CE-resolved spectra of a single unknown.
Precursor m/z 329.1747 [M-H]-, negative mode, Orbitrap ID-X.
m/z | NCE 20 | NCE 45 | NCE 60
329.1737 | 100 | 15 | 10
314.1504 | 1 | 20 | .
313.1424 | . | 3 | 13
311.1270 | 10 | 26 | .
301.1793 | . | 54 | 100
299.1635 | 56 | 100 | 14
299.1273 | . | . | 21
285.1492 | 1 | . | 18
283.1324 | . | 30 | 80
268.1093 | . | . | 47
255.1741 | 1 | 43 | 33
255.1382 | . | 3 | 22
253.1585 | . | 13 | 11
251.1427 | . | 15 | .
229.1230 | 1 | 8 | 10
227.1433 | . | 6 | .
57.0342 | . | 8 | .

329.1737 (C20H25O4-) rules the low-energy spectrum, and 301.1793 (C19H25O3-) rules the high-energy one.
{"fragments": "314.1504 C19H22O4-, 313.1424 C19H21O4-, 301.1793 C19H25O3-, 299.1635 C19H23O3-, 299.1273 C18H19O4-, 285.1492 C18H21O3-, 283.1324 C18H19O3-, 268.1093 C17H16O3-", "formula": "C20H26O4", "class": "Terpene lactones", "smiles": "CC1CCC23COC(=O)C2=CC(O)CC3C1(C)CCc1ccoc1"}
